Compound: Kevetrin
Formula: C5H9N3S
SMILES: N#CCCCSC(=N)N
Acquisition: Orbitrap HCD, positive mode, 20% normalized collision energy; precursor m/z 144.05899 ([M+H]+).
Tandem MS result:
- +++ [above 30% of base peak]: 68.04932, 102.03704, 117.04804, 144.05907
- ++ [5-30%]: 43.02905, 59.99015, 77.01663, 85.07589, 127.03241
